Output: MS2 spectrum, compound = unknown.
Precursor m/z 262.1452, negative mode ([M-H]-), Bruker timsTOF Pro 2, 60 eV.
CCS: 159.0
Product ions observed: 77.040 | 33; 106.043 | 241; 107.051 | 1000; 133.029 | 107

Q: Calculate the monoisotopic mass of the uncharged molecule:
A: 263.1521
Q: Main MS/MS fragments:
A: 133.029 C8H5O2-, 107.051 C7H7O-, 106.043 C7H6O-, 77.040 C6H5-
Q: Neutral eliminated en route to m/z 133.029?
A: C7H15NO
Q: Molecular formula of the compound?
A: C15H21NO3
Q: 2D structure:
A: O=C(Cc1ccccc1O)NCC1(O)CCCCC1
